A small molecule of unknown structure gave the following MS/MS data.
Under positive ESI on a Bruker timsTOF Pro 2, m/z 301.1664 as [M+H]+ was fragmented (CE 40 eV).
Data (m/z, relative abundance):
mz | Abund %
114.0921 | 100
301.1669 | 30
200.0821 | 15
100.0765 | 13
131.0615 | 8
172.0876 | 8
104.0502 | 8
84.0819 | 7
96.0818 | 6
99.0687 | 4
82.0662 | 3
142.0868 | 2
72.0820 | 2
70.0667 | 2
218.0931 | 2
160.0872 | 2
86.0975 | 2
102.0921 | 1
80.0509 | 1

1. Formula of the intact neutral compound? C16H20N4O2
2. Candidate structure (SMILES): Cc1nc(-c2ccccc2)n(CC(=O)N2CCOC(C)C2)n1
